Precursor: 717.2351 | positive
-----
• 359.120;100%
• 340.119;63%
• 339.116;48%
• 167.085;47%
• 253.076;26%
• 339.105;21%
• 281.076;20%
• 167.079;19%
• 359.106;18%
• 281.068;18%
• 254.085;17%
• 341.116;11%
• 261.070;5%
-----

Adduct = [2M+H]+
Formula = C19H16F2N2O3
Smiles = Cc1onc(OC(F)F)c1NC(=O)C(c1ccccc1)c1ccccc1
Instrument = Bruker timsTOF Pro 2
Collision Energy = 40 eV
Ccs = 246.1
